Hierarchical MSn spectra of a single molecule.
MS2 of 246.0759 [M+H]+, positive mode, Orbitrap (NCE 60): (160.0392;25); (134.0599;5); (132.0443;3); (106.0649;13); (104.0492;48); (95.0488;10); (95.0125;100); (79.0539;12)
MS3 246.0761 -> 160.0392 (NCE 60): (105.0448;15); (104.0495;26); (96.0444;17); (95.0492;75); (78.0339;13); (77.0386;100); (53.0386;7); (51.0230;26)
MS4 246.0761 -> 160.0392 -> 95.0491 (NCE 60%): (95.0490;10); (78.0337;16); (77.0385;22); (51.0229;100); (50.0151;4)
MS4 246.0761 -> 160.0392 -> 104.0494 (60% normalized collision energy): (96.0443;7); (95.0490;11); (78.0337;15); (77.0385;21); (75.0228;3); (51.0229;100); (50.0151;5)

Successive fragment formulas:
C13H12NO4+ -(C4H6O2)-> C9H6NO2+ -(C2O2)-> C7H6N+
Formula: C13H11NO4. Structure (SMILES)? Cc1cccc(C(=O)O)c1NC(=O)c1ccco1.
